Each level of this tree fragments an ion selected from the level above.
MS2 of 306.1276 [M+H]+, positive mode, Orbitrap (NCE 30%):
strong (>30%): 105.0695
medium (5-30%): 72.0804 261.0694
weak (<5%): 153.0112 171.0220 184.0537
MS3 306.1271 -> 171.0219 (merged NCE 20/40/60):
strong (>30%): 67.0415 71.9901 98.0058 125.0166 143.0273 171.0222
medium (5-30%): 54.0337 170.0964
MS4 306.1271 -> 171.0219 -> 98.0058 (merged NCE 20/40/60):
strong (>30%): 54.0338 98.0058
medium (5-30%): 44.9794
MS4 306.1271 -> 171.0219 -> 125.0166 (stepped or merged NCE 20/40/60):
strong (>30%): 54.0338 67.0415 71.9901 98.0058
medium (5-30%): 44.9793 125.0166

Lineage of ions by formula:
C15H20N3O2S+ -(C9H13N)-> C6H7N2O2S+ -(CH2O2)-> C5H5N2S+
FORMULA	C15H19N3O2S
SMILES	c1(SCc2ccccc2C)ncc(CO)n1CC(=O)NC
